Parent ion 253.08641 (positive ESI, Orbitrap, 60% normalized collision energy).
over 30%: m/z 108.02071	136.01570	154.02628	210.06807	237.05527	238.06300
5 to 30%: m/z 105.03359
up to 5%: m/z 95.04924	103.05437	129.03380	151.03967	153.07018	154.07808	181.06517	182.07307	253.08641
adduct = [M+H]+
neutral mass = 252.0786
precursor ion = C16H13O3+
fragments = 238.06300 C15H10O3+, 237.05527 C15H9O3+, 210.06807 C14H10O2+
neutral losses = CH3 (a methyl radical) to 238.06300
formula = C16H12O3
rdbe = 11
class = O-methylated flavonoids
groups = methoxy, benzene ring
smiles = COc1cccc2oc(-c3ccccc3)cc(=O)c12
name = 5-Methoxyflavone
